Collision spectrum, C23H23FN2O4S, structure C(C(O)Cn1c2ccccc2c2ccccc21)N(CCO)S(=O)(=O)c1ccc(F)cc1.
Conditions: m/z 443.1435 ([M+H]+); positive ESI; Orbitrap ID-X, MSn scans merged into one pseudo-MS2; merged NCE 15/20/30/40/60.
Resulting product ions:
56.049[0.26] "C3H6N+",86.060[0.12] "C4H8NO+",100.076[0.06] "C5H10NO+",104.070[0.06] "C4H10NO2+",113.040[0.06],123.035[0.08],152.062[0.44],153.070[0.06],158.991[0.08] "C6H4FO2S+",167.073[0.27],180.081[1.00] "C13H10N+",181.088[0.21],202.033[0.06] "C8H9FNO2S+",204.081[0.12] "C15H10N+",206.096[0.28] "C15H12N+",232.044[0.27] "C9H11FNO3S+",258.060[0.10] "C11H13FNO3S+",266.141[0.64],425.133[0.65] "C23H22FN2O3S+",443.141[0.12] "C23H24FN2O4S+"
